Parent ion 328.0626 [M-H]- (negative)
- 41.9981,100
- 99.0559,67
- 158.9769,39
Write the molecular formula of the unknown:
C14H17Cl2N3O2
Formula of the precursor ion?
C14H16Cl2N3O2-
Which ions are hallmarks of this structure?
41.9981 = cyanate
Candidate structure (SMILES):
c1(Cl)cc(Cl)ccc1CC(C)NC(=O)N1CCNC(=O)C1
MS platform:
Orbitrap ID-X
CE:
NCE 60%
